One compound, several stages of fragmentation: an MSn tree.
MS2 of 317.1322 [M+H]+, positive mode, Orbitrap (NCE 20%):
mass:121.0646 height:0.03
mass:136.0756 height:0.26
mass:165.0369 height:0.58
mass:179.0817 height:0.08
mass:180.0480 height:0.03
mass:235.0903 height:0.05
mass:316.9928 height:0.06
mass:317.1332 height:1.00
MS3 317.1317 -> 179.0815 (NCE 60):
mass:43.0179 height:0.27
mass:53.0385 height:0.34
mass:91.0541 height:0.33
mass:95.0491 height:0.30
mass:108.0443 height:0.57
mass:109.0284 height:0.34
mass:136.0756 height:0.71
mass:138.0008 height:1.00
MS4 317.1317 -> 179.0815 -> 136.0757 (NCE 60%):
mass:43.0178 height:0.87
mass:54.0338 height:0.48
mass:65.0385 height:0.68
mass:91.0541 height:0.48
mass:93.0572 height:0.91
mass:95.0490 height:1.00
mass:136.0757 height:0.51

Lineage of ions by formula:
C17H21N2O2S+ -(C8H10S)-> C9H11N2O2+ -(CHNO)-> C8H10NO+
Formula: C17H20N2O2S
Smiles: CCC(=NNC(=O)c1csc2c1CCCC2)c1ccc(C)o1
